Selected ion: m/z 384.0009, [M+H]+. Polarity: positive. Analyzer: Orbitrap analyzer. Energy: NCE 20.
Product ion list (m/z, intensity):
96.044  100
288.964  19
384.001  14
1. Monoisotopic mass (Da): 382.9939
2. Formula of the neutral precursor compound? C14H14BrN3O3S
3. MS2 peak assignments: 288.964 C9H10BrN2O2S+, 96.044 C5H6NO+
4. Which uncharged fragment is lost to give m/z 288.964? C5H5NO
5. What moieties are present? sulfonamide, pyridine, pyrrolidine, aryl bromide
6. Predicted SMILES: O=S(=O)(c1cncc(Br)c1)N1CCC(Oc2ccncc2)C1
